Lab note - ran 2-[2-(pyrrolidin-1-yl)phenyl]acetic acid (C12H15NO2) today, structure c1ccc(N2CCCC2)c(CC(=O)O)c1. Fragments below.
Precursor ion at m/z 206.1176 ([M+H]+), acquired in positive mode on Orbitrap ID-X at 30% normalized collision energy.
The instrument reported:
+++, > 30 %: 160.112 [C11H14N+] | ++, 5–30 %: 118.065 [C8H8N+] 146.060 [C9H8NO+] 188.107 [C12H14NO+] 206.118 [C12H16NO2+] | +, ≤ 5 %: 147.104 [C10H13N+]
